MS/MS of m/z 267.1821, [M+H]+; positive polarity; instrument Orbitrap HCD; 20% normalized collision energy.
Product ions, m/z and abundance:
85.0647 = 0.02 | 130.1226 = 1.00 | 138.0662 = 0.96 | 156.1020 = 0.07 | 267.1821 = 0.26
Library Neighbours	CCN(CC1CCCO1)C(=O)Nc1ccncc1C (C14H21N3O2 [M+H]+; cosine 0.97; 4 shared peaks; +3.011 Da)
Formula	C13H22N4O2
Fragments	156.1020 C8H14NO2+; 138.0662 C6H8N3O+; 130.1226 C7H16NO+
Smiles	CCN(CC1CCCO1)C(=O)Nc1cc(C)nn1C
